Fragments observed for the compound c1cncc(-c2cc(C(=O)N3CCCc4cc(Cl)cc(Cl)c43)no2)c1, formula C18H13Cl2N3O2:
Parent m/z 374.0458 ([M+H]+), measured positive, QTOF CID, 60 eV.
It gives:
Tall, above 30% of base peak: m/z 130.066 [C9H8N+] / 151.019 / 164.027 [C9H7ClN+] / 165.035 / 193.030 / 199.967 [C8H4Cl2NO+]
Medium, 5-30%: m/z 79.042 [C5H5N+] / 135.995 [C7H3ClN+] / 140.050 / 150.012 [C8H5ClN+] / 158.061 [C10H8NO+] / 171.972 [C7H4Cl2N+] / 175.019 / 178.006 [C9H5ClNO+] / 219.083 / 246.103
Ion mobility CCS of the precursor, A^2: 194.6
